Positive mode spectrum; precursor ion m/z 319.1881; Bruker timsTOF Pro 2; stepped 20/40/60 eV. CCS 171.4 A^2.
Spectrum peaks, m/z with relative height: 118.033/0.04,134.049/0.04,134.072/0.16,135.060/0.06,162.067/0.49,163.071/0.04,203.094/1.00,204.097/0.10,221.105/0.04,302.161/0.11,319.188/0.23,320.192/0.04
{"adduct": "[M+H]+", "formula": "C15H22N6O2", "smiles": "Cc1nn(C)c(-n2ccnc2C)c1C(=O)N(CC(N)=O)C(C)C"}
